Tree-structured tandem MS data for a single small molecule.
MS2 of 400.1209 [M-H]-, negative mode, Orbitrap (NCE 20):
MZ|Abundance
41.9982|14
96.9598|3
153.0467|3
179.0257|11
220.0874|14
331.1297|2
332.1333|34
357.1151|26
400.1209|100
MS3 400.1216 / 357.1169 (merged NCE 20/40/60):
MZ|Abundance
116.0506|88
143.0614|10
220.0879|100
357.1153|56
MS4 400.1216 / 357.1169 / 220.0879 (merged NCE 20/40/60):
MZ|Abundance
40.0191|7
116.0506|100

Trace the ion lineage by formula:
C22H15FN5O2-, minus CHNO gives C21H14FN4O-, minus C7H4FNO gives C14H10N3-
{"formula": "C22H16FN5O2", "smiles": "NC(=O)c1cc(NC(=O)c2cn(-c3ccccc3)nc2-c2ccncc2)ccc1F"}
